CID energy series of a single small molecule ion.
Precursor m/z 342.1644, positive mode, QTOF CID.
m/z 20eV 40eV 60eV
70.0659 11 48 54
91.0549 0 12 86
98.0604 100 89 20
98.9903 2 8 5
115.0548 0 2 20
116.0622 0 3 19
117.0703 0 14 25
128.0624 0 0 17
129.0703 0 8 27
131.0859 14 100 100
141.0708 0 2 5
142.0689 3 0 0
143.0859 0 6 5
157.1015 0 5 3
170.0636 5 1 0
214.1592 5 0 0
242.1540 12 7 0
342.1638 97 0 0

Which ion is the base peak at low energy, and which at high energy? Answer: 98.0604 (C5H8NO+) and 131.0859 (C10H11+), respectively.
{"adduct": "[M+H]+", "fragments": "242.1540 C16H20NO+, 131.0859 C10H11+, 129.0703 C10H9+, 128.0624 C10H8+, 117.0703 C9H9+, 116.0622 C9H8+, 115.0548 C9H7+, 98.0604 C5H8NO+", "formula": "C19H23N3OS", "smiles": "Cc1nnsc1C(=O)N1CCCC1CC1CCCc2ccccc21"}
